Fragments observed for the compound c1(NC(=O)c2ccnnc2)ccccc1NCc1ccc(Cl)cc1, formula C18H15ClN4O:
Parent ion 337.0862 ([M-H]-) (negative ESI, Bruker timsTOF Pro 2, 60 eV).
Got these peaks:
133.0415,100 [C7H5N2O-]
132.0332,64
79.0308,26 [C4H3N2-]
183.0673,8 [C10H7N4-]
117.0455,6 [C7H5N2-]
156.0570,6
141.0464,3
Ion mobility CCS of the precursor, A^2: 183.6
